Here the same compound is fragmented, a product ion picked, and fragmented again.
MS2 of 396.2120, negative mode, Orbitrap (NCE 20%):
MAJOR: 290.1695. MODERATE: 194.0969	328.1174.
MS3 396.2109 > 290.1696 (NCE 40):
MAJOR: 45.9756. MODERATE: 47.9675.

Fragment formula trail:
C23H30N3OS- -(C7H6O)-> C16H24N3S-
What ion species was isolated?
[M-H]-
What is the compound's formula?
C23H31N3OS
Resolved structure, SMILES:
CN(C)C1CCCCC1NC(=S)NC(c1ccccc1)C(O)c1ccccc1
